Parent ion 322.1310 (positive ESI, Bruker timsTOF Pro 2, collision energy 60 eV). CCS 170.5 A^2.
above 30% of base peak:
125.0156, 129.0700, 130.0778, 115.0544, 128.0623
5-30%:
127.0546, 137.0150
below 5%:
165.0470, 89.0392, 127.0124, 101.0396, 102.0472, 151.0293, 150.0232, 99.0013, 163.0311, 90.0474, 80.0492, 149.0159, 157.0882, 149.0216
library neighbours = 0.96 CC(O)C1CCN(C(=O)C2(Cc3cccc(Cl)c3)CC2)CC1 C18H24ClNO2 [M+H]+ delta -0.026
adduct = [M+H]+
neutral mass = 321.1244
candidate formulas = C11H21Cl2N7 (+0.5 ppm), C16H20ClN3O2 (-2.1 ppm), C8H22Cl2FN7O (-3.0 ppm), C11H23ClF3N3S (-5.0 ppm), C8H18F3N5O5 (-7.1 ppm); 45 CHNOPSFCl formulas within 10 ppm
formula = C16H20ClN3O2
rdbe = 8
smiles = NC(=O)N1CCC(NC(=O)C2(Cc3ccccc3Cl)CC2)C1
